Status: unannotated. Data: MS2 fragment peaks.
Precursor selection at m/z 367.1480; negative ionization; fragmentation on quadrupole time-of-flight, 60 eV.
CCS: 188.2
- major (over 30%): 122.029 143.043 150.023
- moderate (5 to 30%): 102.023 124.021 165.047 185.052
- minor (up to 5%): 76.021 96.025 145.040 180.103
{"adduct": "[M-H]-", "formula": "C18H22F2N2O4", "smiles": "c1c(NC(C)=O)c(F)cc(F)c1NC(=O)CC1(C(=O)O)CCCCCC1"}
